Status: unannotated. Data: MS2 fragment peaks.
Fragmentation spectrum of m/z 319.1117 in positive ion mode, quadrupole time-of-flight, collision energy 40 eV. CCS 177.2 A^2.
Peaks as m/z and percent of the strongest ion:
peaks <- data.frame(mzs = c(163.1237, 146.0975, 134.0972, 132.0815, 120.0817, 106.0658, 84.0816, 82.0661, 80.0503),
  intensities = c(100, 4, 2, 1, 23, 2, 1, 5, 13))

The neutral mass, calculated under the [M+H]+ assumption, is 319.1117 - 1.0073 = 318.1044 Da.
formula_candidates=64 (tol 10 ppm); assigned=C16H18N2O3S; error=+1.9 ppm; rdbe=9
What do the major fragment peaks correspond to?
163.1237 C10H15N2+, loss of C6H4O3S
146.0975 C10H12N+, loss of C6H7NO3S
120.0817 C8H10N+, loss of C8H9NO3S
82.0661 C5H8N+, loss of C11H11NO3S
80.0503 C5H6N+, loss of C11H13NO3S
Cleaved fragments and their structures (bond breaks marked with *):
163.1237 *N1CCC(c2ccncc2)CC1
146.0975 *CCC(CC*)c1ccncc1
82.0661 *C1CCN(*)CC1
80.0503 *c1ccncc1
Here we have 2-{[4-(pyridin-4-yl)piperidin-1-yl]sulfonyl}phenol, C16H18N2O3S, whose SMILES is n1ccc(C2CCN(S(=O)(=O)c3ccccc3O)CC2)cc1.
